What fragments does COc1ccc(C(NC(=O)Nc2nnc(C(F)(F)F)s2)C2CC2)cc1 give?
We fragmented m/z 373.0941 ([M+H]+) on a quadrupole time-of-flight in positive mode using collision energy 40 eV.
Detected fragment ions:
ions <- data.frame(m_z = c(70.0643, 85.9697, 91.0548, 107.0485, 107.0516, 119.0437, 119.0491, 121.0659, 130.0763, 131.0517, 133.0659, 134.0522, 136.0793, 146.0730, 149.0846, 149.0877, 161.0976, 169.9999, 178.1243, 195.9795),
  I = c(4, 9, 8, 4, 3, 3, 4, 32, 3, 7, 4, 7, 3, 20, 4, 12, 100, 48, 56, 92),
  ann = c("C4H8N+", NA, NA, "C7H7O+", NA, NA, "C8H7O+", NA, NA, NA, NA, NA, NA, NA, NA, NA, NA, "C3H3F3N3S+", "C11H16NO+", "C4HF3N3OS+"))
